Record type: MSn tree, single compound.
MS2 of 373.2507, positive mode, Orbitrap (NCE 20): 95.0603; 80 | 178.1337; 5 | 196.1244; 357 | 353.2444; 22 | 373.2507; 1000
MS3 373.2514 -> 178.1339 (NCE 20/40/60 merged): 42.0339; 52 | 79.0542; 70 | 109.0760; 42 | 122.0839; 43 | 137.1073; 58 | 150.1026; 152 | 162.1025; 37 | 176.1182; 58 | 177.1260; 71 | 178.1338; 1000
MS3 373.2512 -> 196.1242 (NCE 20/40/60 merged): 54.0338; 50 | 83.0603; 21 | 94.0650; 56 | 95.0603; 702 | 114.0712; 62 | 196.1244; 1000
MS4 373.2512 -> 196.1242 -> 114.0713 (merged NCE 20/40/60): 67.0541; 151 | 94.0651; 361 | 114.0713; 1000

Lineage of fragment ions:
C20H30FN6+ -(C10H14FN3)-> C10H16N3+
C20H30FN6+ -(C10H15N3)-> C10H15FN3+ -(C4H6N2)-> C6H9FN+
adduct	[M+H]+
formula	C20H29FN6
smiles	Cc1nc2c(c(N(C)CC3CC(F)CN3Cc3nccn3C)n1)CCCC2
